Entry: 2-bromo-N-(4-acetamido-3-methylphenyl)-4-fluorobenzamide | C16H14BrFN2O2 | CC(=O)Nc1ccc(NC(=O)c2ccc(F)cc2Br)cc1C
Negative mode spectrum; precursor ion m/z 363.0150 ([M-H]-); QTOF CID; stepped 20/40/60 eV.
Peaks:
(78.9195 86%) [Br-];
(147.0564 27%) [C8H7N2O-];
(171.0574 3%);
(189.0669 100%) [C10H9N2O2-];
(363.0154 66%) [C16H13BrFN2O2-]
